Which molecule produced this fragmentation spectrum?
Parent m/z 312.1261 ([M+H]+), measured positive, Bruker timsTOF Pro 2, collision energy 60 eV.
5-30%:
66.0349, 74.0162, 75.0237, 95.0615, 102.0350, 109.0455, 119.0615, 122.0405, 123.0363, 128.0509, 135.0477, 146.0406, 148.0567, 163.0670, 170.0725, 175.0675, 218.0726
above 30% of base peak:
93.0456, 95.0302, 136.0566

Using [M+H]+, the arithmetic 312.1261 - 1.0073 gives 311.1188 Da for M.
Accurate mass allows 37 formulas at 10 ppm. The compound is C16H14FN5O (+1.9 ppm, 12 rings plus double bonds).
The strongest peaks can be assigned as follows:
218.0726 C11H9FN3O+, loss of C5H6N2
175.0675 C10H8FN2+, loss of C6H7N3O
163.0670 C9H8FN2+, loss of C7H7N3O
146.0406 C9H5FN+, loss of C7H10N4O
109.0455 C7H6F+, loss of C9H9N5O; fluorobenzyl
95.0302 C6H4F+, loss of C10H11N5O
Fragments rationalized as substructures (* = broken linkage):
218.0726 *C(=O)Nc1cnn(-c2ccccc2F)c1C
175.0675 *c1cnn(-c2ccccc2F)c1C
163.0670 *c1cnn(-c2ccccc2F)c1*
95.0302 *c1ccccc1F
Identified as N-[1-(2-fluorophenyl)-5-methyl-1H-pyrazol-4-yl]-5-methylpyrazine-2-carboxamide (C16H14FN5O); SMILES: Cc1cnc(C(=O)Nc2cnn(-c3ccccc3F)c2C)cn1
